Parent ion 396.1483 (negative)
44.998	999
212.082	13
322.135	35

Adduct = [M+HCOO]-
Candidate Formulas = C21H22ClN3 (-0.4 ppm), C19H18FN5O (+1.6 ppm), C10H25Cl2F2N7 (-4.4 ppm), C13H20F3N5O3 (-4.9 ppm); 28 CHNOPSFCl formulas within 5 ppm
Formula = C19H18FN5O
Rdbe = 13
Smiles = O=C(c1cccc(-n2cnnn2)c1)N1CCCC1Cc1ccc(F)cc1
Instrument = Orbitrap ID-X
Collision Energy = merged NCE 15/20/60
